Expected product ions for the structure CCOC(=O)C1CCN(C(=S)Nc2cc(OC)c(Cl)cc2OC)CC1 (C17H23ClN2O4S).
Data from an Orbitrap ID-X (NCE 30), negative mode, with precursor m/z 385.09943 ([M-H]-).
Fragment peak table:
385.09787 100 C17H22ClN2O4S-
370.07532 8 C16H19ClN2O4S-
355.05102 17 C15H16ClN2O4S-
339.05588 37 C15H16ClN2O3S-
328.06116 16
307.02918 36
292.00684 9
271.04382 16
239.00348 8 C10H8ClN2OS-
213.97141 7
212.98805 20 C8H6ClN2OS-
212.96533 7 C8H4ClNO2S-
198.94852 7
187.04433 17
177.99568 7
57.97493 79 CNS-
41.99798 8
